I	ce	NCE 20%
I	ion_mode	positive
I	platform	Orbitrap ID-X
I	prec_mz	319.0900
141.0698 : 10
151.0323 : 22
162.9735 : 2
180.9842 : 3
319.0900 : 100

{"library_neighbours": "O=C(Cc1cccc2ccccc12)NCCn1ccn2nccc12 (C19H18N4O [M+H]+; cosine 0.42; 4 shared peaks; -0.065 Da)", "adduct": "[M+H]+", "formula": "C19H14N2OS", "groups": "amide; benzene ring; thiazole", "smiles": "O=C(Cc1cccc2ccccc12)Nc1ccc2scnc2c1"}
